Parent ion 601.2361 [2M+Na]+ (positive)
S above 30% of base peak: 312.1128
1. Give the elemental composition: C15H16FN3O2
2. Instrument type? Bruker timsTOF Pro 2
3. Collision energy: 20 eV
4. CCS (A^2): 239.2
